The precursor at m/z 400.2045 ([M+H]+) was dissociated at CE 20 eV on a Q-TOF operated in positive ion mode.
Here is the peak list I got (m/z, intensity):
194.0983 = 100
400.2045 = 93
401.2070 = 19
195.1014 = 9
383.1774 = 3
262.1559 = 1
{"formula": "C22H26FN3O3", "smiles": "NC(=O)CCN(Cc1ccccc1)C(=O)CN1CCOC(c2ccc(F)cc2)C1"}
